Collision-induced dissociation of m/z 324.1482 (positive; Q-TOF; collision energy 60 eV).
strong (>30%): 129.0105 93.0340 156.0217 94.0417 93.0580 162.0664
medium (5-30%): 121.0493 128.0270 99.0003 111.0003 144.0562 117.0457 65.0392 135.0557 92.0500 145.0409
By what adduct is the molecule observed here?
[M+H]+
Q: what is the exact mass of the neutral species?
323.1401
Which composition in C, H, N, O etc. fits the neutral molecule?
C16H22ClN3O2
Compound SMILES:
CC(C)Oc1c(Cl)cccc1NCc1noc(C(C)(C)C)n1
